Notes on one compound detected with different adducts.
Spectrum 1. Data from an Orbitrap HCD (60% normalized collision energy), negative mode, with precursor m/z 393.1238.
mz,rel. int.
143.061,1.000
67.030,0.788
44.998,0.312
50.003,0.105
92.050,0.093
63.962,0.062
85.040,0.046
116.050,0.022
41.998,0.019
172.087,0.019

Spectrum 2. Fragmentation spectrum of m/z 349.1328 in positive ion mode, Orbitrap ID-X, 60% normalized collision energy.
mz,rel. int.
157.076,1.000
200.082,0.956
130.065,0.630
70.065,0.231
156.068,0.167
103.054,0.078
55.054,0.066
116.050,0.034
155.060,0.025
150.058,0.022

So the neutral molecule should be 348.1256 from 393.1238 as [M+HCOO]-; 348.1255 from 349.1328 as [M+H]+.
formula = C16H20N4O3S
fragments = from the [M+H]+ precursor, 200.082 C11H10N3O+; 157.076 C10H9N2+; 116.050 C8H6N+; 70.065 C4H8N+; 55.054 C4H7+
smiles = CN(C(=O)NCc1ccccc1-n1ccnc1)C1CCS(=O)(=O)C1
